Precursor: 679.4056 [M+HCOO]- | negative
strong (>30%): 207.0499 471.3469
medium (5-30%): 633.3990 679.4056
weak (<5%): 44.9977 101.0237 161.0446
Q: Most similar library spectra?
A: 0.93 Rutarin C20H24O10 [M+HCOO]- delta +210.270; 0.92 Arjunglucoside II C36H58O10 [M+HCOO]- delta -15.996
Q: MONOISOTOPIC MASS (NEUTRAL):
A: 634.4081
Q: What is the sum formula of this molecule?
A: C36H58O9
Q: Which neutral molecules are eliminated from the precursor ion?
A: CH2O2 (formic acid from the adduct) to 633.3990
Q: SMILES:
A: C1(OC(=O)C23CCC(C)(C)CC2C2=CCC4C5(C)CCC(O)C(C)(CO)C5CCC4(C)C2(C)CC3)OC(CO)C(O)C(O)C1O
Q: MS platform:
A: Orbitrap ID-X
Q: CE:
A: 20% (normalized)
